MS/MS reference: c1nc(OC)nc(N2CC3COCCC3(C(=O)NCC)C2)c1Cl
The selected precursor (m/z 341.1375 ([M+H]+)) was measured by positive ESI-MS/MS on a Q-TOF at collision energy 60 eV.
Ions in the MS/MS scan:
30-100%: [143.0013 [C5H4ClN2O+]; 172.0279 [C6H7ClN3O+]]
5-30%: [77.0396 [C6H5+]; 79.0550 [C6H7+]; 115.0068 [C4H4ClN2+]; 129.0220; 158.0123 [C5H5ClN3O+]; 160.0279 [C5H7ClN3O+]; 210.0440 [C9H9ClN3O+]; 224.0591 [C10H11ClN3O+]]
0-5%: [128.9854 [C4H2ClN2O+]; 238.0755 [C11H13ClN3O+]]
CCS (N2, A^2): 179.4
